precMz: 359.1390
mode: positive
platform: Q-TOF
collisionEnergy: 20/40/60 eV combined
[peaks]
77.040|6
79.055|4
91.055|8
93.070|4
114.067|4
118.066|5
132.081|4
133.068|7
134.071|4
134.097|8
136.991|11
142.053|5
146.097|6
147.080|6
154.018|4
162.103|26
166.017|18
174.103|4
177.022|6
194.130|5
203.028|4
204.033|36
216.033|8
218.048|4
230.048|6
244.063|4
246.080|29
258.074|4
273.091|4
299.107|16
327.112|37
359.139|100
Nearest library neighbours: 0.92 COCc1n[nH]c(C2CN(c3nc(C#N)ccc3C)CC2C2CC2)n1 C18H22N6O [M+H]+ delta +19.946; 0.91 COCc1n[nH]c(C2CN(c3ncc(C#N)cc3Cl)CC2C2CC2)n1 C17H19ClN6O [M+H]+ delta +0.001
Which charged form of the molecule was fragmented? [M+H]+
Candidate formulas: C16H32Cl2S2 (-1.5 ppm), C10H18F4N8S (+1.7 ppm), C17H19ClN6O (+2.3 ppm), C13H23N6O2PS (-6.6 ppm); 92 CHNOPSFCl formulas within 10 ppm
Molecular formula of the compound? C17H19ClN6O
Top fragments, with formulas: 327.112 C16H16ClN6+, 246.080 C13H13ClN3+, 216.033 C11H7ClN3+, 204.033 C10H7ClN3+, 166.017 C7H5ClN3+, 162.103 C9H12N3+, 136.991 C6H2ClN2+, 91.055 C7H7+
Loss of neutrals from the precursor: CH4O (methanol) to 327.112
Canonical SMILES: c1(C#N)nc(N2CC(c3nc(COC)n[nH]3)C(C3CC3)C2)ccc1Cl
